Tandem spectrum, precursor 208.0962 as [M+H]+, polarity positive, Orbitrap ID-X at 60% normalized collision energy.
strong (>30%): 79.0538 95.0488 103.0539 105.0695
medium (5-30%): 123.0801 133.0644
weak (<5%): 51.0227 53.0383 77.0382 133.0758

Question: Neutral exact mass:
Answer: 207.0895
Question: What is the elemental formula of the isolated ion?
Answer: C11H14NO3+
Question: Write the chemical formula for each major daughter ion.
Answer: 133.0644 C9H9O+; 105.0695 C8H9+; 103.0539 C8H7+; 77.0382 C6H5+
Question: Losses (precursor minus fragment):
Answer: C2H5NO2 (glycine) to 133.0644
Question: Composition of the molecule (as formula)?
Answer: C11H13NO3
Question: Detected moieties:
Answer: carboxylic acid, amide, benzene ring
Question: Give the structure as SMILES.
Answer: Cc1cc(C)cc(C(=O)NCC(=O)O)c1
